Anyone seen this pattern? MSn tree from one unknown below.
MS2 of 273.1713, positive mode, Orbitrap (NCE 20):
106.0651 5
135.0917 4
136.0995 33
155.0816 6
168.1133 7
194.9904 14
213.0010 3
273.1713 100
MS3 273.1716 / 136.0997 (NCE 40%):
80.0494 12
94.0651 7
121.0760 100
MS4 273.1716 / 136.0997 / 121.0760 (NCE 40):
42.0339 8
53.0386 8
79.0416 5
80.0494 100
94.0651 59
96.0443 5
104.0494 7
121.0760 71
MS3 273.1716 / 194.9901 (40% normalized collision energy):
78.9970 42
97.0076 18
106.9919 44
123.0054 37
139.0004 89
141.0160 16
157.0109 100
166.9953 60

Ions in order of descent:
C15H21N4O+, minus C7H9N2O gives C8H12N2+, minus CH3 gives C7H9N2+
- Which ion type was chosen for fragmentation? [M+H]+
- Assigned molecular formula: C15H20N4O
- In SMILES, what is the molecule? CC(c1ccncc1)N(C)C(=O)c1ccn(C(C)C)n1
